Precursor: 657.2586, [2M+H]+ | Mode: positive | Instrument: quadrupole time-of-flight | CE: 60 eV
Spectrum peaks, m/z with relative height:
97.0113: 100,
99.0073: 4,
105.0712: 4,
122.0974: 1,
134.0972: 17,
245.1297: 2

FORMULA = C18H20N2O2S
FRAGMENTS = 134.0972 C9H12N+; 105.0712 C8H9+; 97.0113 C5H5S+
SMILES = C(Cc1ccccc1)N(Cc1cccs1)C(=O)C1CCC(=O)N1
